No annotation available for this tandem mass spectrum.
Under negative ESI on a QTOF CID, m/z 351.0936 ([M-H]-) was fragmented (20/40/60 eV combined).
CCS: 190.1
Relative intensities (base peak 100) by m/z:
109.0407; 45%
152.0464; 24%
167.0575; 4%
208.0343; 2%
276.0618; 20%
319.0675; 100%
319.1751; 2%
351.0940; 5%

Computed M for [M-H]-: 351.0936 + 1.0073 = 352.1009
Mass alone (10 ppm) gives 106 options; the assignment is C15H17FN4O3S, error +1.0 ppm, RDBE 9.
Taking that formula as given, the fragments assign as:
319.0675 C14H12FN4O2S-, loss of methanol (CH4O)
276.0618 C13H11FN3OS-, loss of C2H5NO2
109.0407 C5H5N2O-, loss of C10H11FN2O2S
Best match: COC(=O)NC(C)(C)C(=O)Nc1nnc(Cc2ccc(F)cc2)s1 [C15H17FN4O3S]
